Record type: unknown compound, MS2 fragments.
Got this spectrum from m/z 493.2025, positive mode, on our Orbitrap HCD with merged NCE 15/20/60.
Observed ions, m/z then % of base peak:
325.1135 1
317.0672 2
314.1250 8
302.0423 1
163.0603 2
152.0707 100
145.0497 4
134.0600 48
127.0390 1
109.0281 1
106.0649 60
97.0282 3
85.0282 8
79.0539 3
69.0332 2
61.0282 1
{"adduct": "[M+NH4]+", "neutral_mass": "475.1690", "formula": "C20H29NO12", "rdbe": "7", "groups": "amide; alcohol; glycoside; benzene ring", "smiles": "NC(=O)C(OC1OC(COC2OC(CO)C(O)C(O)C2O)C(O)C(O)C1O)c1ccccc1"}
